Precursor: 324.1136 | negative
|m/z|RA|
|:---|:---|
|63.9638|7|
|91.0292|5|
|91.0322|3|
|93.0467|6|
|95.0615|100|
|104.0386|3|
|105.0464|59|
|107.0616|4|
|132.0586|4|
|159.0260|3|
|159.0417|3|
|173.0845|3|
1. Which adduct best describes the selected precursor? [M-H]-
2. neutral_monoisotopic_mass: 325.1209
3. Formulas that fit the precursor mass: C13H19N5O3S (0.0 ppm), C8H20ClN9OS (+2.7 ppm), C12H23NO7S (+4.2 ppm), C11H21F5NO2P (-6.6 ppm), C12H21ClF5NO (-7.1 ppm); 45 CHNOPSFCl formulas within 10 ppm
4. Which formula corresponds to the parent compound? C13H19N5O3S
5. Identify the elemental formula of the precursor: C13H18N5O3S-
6. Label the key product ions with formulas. 105.0464 C6H5N2-, 95.0615 C5H7N2-, 63.9638 O2S-
7. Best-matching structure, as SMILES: COC1CC(c2ncc[nH]2)N(S(=O)(=O)c2cn(C)c(C)n2)C1
8. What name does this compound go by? 4-{[(4R)-2-(1H-imidazol-2-yl)-4-methoxypyrrolidin-1-yl]sulfonyl}-1,2-dimethyl-1H-imidazole
9. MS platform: Bruker timsTOF Pro 2
10. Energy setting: 60 eV
11. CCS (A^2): 170.4
